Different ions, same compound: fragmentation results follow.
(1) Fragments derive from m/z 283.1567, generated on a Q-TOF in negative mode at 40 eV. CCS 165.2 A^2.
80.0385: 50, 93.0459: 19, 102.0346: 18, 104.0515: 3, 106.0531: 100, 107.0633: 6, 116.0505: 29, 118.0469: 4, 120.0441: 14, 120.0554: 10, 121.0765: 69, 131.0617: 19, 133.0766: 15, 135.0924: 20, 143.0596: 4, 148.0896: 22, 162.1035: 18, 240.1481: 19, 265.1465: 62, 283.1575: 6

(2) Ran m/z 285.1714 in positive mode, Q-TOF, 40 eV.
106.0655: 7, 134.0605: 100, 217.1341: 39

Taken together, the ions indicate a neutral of 284.1640 from 283.1567 as [M-H]-, 284.1641 from 285.1714 as [M+H]+.
{"formula": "C16H20N4O", "fragments": "from the [M+H]+ precursor, 217.1341 C13H17N2O+; 134.0605 C8H8NO+; 106.0655 C7H8N+", "smiles": "NC(=O)c1cccc(CN2CCCCC2c2ncc[nH]2)c1"}
